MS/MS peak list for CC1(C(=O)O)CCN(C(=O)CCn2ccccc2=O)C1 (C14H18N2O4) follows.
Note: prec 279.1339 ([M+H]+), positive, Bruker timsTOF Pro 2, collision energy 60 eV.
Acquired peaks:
> 30 %: m/z 84.082	96.046
5–30 %: m/z 78.035	82.066	112.077	130.086
